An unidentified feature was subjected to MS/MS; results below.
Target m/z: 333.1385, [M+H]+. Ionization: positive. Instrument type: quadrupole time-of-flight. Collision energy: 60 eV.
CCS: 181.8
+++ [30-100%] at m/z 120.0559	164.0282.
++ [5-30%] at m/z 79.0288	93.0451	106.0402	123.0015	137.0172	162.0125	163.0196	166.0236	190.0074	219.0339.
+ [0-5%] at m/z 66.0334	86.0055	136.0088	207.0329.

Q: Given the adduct [M+H]+, what is the neutral mass? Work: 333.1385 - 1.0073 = 332.1312 Da.
64 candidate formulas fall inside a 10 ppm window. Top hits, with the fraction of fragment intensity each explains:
C16H20N4O2S +1.6 ppm, 98%
C14H22FN2O4P +3.3 ppm, 94%
C14H25N2O3PS -3.4 ppm, 97%
C13H18F2N4O4 +4.9 ppm, 94%
Of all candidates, C16H20N4O2S explains the product ions best (+1.6 ppm, RDBE 9).
Formulas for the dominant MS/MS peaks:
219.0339 C9H7N4OS+, loss of C7H14O
190.0074 C8H4N3OS+, loss of C8H17NO
164.0282 C7H6N3S+, loss of C9H15NO2
162.0125 C7H4N3S+, loss of C9H17NO2
137.0172 C6H5N2S+, loss of C10H16N2O2
123.0015 C5H3N2S+, loss of C11H18N2O2
79.0288 C4H3N2+, loss of C12H18N2O2S
The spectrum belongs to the C16H20N4O2S compound CC1(CNC(=O)c2cnc(-c3ncccn3)s2)CCCCC1O.
